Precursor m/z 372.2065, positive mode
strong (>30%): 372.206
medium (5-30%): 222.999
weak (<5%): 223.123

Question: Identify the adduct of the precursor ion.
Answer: [M+H]+
Question: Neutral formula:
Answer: C24H25N3O
Question: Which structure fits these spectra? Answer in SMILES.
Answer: CCc1ccc(-c2nc3ccccn3c2CNCc2ccc(OC)cc2)cc1
Question: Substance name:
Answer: {[2-(4-ETHYLPHENYL)IMIDAZO[1,2-A]PYRIDIN-3-YL]METHYL}[(4-METHOXYPHENYL)METHYL]AMINE
Question: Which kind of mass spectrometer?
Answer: Orbitrap ID-X
Question: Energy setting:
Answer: NCE 20%
